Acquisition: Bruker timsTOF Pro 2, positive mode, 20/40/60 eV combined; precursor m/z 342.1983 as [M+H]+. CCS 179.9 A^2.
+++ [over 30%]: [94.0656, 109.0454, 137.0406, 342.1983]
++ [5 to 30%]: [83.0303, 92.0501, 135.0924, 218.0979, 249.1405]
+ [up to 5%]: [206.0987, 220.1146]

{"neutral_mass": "341.1903", "precursor_ion": "C20H25FN3O+", "formula": "C20H24FN3O", "smiles": "Cc1cc(C(=O)N2CCC(CN(C)Cc3cccnc3)C2)ccc1F"}
